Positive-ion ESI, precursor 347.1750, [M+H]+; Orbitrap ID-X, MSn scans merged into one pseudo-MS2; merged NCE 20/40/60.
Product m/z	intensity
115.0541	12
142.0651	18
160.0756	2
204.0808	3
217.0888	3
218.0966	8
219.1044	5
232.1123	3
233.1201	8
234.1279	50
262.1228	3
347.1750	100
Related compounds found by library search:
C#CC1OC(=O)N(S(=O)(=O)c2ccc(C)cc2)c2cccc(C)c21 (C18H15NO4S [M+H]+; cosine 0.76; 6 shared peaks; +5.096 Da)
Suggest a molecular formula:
C22H22N2O2
Peak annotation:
234.1279 C17H16N+; 218.0966 C16H12N+; 142.0651 C10H8N+
RDBE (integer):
13
Which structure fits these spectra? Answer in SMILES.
c1(-c2cc(C(=O)N3CCOCC3)c3cccc(C)c3n2)ccc(C)cc1
